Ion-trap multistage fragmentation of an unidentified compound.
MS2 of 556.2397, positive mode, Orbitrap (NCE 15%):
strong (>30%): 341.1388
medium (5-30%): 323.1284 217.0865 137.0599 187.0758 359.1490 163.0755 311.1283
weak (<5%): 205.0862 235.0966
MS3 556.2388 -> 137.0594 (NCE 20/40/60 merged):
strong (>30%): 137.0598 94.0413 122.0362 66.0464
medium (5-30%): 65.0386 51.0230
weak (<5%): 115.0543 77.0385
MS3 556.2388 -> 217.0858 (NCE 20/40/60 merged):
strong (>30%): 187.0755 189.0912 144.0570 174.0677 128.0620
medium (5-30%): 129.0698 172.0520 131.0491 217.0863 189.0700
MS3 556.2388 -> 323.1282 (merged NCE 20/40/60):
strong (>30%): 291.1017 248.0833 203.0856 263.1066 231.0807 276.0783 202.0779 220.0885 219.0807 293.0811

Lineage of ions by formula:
C26H38NO12+ -(C18H29NO10)-> C8H9O2+
C26H38NO12+ -(C13H25NO9)-> C13H13O3+
C26H38NO12+ -(C6H19NO8)-> C20H19O4+
ADDUCT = [M+NH4]+
FORMULA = C26H34O12
SMILES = COc1cc(CC2(O)COC(c3ccc(OC4OC(CO)C(O)C(O)C4O)c(OC)c3)C2CO)ccc1O
NAME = Olivil 4'-O-beta-D-glucopyranoside
REPORTED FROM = Eucommia ulmoides, Cerbera manghas
